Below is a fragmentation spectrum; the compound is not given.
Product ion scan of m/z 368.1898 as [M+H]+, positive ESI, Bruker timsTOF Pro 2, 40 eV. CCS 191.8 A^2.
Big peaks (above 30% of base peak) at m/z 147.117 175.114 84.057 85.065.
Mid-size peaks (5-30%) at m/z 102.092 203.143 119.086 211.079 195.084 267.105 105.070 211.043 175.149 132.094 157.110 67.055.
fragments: 211.079 C11H15O2S+; 147.117 C11H15+; 102.092 C5H12NO+; 85.065 C5H9O+; 84.057 C5H8O+
formula: C19H29NO4S
groups: amide, sulfone, benzene ring
smiles: Cc1ccc(C(C)(C)C)cc1S(=O)(=O)C(C)C(=O)NCC1CCCO1
